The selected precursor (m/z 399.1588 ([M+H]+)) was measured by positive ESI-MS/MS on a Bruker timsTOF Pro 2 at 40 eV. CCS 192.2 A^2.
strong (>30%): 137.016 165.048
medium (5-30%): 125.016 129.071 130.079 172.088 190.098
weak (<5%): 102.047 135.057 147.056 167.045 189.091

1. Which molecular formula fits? C21H23ClN4O2
2. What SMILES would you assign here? NC(=O)c1cccnc1N1CCN(C(=O)C2(c3ccc(Cl)cc3)CCC2)CC1
3. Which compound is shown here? 2-{4-[1-(4-chlorophenyl)cyclobutanecarbonyl]piperazin-1-yl}pyridine-3-carboxamide
